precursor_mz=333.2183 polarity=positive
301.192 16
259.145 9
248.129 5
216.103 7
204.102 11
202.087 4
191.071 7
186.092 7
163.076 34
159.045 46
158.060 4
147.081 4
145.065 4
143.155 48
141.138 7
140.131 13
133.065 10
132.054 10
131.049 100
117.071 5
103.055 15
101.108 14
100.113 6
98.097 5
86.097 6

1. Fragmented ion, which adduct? [M+H]+
2. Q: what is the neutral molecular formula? C19H28N2O3
3. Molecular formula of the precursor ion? C19H29N2O3+
4. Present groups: ester; amide; methoxy; tertiary amine; benzene ring
5. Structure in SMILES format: COC(=O)c1ccccc1CCC(=O)N1CCCN(C(C)C)CC1
6. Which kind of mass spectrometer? Bruker timsTOF Pro 2
7. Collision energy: 40 eV
8. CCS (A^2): 169.6
